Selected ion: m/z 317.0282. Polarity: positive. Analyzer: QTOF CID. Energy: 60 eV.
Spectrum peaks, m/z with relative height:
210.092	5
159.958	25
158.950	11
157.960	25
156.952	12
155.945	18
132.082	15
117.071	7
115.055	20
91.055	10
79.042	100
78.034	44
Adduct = [M+H]+
Precursor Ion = C15H14BrN2O+
Formula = C15H13BrN2O
Groups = amide, benzene ring, pyridine, aryl bromide
Smiles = O=C(Nc1ccc2c(c1)CCC2)c1cncc(Br)c1
Name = 5-bromo-N-(2,3-dihydro-1H-inden-5-yl)pyridine-3-carboxamide
